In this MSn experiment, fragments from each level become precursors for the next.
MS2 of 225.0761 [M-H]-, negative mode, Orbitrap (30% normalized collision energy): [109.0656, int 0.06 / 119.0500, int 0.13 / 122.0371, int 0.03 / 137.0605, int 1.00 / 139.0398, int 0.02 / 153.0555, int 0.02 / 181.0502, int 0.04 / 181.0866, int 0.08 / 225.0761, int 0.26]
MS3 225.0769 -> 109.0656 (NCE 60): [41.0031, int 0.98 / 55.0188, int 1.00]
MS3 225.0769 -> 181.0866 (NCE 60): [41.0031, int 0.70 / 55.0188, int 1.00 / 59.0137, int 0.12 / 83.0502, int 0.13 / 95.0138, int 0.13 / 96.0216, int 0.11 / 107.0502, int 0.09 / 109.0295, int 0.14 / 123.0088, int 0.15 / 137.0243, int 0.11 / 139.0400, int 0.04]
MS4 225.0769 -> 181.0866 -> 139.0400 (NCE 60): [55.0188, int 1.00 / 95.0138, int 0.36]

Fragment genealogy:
C11H13O5- -(C4H4O4)-> C7H9O-
C11H13O5- -(CO2)-> C10H13O3- -(C3H6)-> C7H7O3-
What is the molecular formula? C11H14O5
What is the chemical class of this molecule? Organoheterocyclic compounds > Pyrans > Pyranones and derivatives
SMILES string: O1Cc2c(oc(=O)c(C)c2O)C(C)(O)C1C
